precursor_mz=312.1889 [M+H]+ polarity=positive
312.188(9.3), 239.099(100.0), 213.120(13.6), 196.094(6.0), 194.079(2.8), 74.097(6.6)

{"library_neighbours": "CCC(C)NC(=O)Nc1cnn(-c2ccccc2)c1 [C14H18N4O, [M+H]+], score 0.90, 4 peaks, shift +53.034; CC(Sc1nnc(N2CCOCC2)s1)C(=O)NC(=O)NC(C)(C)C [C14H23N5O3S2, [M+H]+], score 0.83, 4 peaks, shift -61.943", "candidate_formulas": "C18H27ClFN (+0.1 ppm), C16H23F2N3O (+2.3 ppm), C14H28F2NO2P (-3.0 ppm), C15H28ClF2NO (-3.6 ppm), C13H27F2N3OS (-8.6 ppm); 18 CHNOPSFCl formulas within 10 ppm", "formula": "C16H23F2N3O", "fragments": "239.099 C12H13F2N2O+; 213.120 C11H15F2N2+; 74.097 C4H12N+", "smiles": "c1c(N2CCC(CNC(=O)NC(C)CC)C2)ccc(F)c1F", "instrument": "Bruker timsTOF Pro 2", "collision_energy": "20 eV", "ccs": "172.4"}
